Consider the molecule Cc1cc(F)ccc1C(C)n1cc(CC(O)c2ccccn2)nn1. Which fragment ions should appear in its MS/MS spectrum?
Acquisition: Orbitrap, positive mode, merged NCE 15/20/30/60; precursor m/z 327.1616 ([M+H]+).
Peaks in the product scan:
strong (>30%): 118.0650 137.0760 [C9H10F+] 191.0928 [C9H11N4O+]
medium (5-30%): 91.0539 [C7H7+] 96.0441 108.0443 [C6H6NO+] 115.0540 [C9H7+] 117.0573 117.0696 [C9H9+] 145.0760 146.0600 163.0867 173.0824 [C9H9N4+]
weak (<5%): 106.0650 [C7H8N+] 109.0445 [C7H6F+] 134.0600 135.0602 [C9H8F+] 327.1618 [C18H20FN4O+]
